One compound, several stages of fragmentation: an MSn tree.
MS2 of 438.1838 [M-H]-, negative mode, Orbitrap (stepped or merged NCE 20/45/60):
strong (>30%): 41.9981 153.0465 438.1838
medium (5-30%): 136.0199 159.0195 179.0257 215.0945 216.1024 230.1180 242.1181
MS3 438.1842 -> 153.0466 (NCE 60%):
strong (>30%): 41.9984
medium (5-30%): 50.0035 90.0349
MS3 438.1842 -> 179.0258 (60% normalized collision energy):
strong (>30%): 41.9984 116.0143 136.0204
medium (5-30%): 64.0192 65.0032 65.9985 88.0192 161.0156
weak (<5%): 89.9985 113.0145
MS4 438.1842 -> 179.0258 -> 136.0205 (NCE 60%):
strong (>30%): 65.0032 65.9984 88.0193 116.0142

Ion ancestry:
C24H25FN3O4- -(C17H19NO3)-> C7H6FN2O-
C24H25FN3O4- -(C16H21NO2)-> C8H4FN2O2- -(CHNO)-> C7H3FNO-
FORMULA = C24H26FN3O4
SMILES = CC1c2cc3c(cc2C2(CCCC2)CN1C(=O)Nc1ccc(F)c(C(N)=O)c1)OCCO3
